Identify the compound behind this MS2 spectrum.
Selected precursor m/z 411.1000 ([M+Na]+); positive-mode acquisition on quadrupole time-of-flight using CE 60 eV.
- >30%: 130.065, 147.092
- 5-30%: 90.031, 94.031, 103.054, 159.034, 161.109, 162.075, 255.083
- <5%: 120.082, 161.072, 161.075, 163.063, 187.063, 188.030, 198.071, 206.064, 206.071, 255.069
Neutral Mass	388.1093
Precursor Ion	C19H20N2NaO5S+
Fragments	161.109 C10H13N2+; 147.092 C9H11N2+; 130.065 C9H8N+; 103.054 C8H7+; 94.031 C2H8NOS+
Formula	C19H20N2O5S
Rdbe	11
Groups	ester; amide; methoxy; aniline nitrogen; sulfonamide; benzene ring
Smiles	COC(=O)c1ccc(S(=O)(=O)N2CCCc3cccc(NC(C)=O)c32)cc1
